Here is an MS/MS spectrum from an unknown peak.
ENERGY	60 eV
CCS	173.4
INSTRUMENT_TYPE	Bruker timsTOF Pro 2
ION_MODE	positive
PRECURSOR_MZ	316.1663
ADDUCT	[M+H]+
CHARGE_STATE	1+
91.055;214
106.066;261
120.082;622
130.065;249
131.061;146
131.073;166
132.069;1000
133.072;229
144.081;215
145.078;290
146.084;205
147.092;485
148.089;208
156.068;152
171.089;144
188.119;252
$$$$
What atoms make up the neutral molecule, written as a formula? C17H21N3O3. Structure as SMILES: Cc1cc(NC(=O)C2OCCOC2C)n(-c2ccccc2C)n1. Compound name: rac-(2R,3R)-3-methyl-N-[3-methyl-1-(2-methylphenyl)-1H-pyrazol-5-yl]-1,4-dioxane-2-carboxamide.
